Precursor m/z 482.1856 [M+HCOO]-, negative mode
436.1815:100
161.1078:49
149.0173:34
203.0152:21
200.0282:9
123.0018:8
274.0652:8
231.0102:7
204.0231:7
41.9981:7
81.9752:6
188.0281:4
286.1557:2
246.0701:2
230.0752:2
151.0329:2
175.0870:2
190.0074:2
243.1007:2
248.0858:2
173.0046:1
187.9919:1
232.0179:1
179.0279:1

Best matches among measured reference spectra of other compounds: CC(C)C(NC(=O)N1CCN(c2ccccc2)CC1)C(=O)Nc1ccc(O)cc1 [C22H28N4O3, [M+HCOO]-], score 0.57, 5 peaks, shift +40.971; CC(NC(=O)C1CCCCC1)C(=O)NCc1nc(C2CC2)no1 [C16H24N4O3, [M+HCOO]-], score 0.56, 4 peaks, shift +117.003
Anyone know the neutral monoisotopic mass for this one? 437.1885
Formula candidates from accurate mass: C16H29F5N3O3P (+1.7 ppm), C23H27N5O2S (-2.6 ppm), C17H26F3N5O5 (-2.8 ppm), C14H29FN9O2PS (-2.9 ppm), C19H30ClF2N3O4 (-4.3 ppm); 75 CHNOPSFCl formulas within 5 ppm
MolecularFormula: C23H27N5O2S
Assigned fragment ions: 436.1815 C23H26N5O2S-, 274.0652 C13H12N3O2S-, 200.0282 C10H6N3S-, 161.1078 C10H13N2-, 149.0173 C7H5N2S-
Please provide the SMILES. CCCC(NC(=O)c1cnc2snc(C)c2c1)C(=O)Nc1cccc(N2CCCC2)c1
Instrument: Orbitrap ID-X
Energy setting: NCE 15/20/60 merged
